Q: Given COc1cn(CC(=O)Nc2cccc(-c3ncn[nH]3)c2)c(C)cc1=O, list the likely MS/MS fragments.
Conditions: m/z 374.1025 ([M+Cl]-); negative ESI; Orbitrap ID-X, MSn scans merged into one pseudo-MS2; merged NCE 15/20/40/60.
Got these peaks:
123.0319/5
137.0475/3
158.0591/12 C8H6N4-
159.0673/31 C8H7N4-
164.0353/9 C8H6NO3-
173.0832/4 C9H9N4-
178.0508/23 C9H8NO3-
185.0465/22 C9H5N4O-
199.0619/25 C10H7N4O-
280.1200/20 C15H14N5O-
338.1258/100 C17H16N5O3-
374.1019/4
